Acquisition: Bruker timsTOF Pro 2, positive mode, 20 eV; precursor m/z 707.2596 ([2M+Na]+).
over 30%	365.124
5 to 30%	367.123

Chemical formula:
C16H23ClN2O4
